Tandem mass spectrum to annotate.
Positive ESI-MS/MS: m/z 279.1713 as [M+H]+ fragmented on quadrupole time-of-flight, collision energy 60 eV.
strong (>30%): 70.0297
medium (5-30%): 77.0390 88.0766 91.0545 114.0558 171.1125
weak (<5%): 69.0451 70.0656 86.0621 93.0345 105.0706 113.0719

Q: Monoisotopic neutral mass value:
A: 278.1630
Q: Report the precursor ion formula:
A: C15H23N2O3+
Q: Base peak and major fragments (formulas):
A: 171.1125 C8H15N2O2+, 114.0558 C5H8NO2+, 91.0545 C7H7+, 88.0766 C4H10NO+, 77.0390 C6H5+, 70.0656 C4H8N+, 70.0297 C3H4NO+
Q: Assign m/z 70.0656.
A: C4H8N+
Q: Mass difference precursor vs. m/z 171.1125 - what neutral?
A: C7H8O
Q: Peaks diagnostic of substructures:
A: 77.0390 = phenyl
Q: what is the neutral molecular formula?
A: C15H22N2O3
Q: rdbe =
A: 6
Q: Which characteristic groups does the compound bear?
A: urea, benzene ring, morpholine
Q: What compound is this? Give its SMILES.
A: Cc1cccc(OCC(C)NC(=O)N2CCOCC2)c1
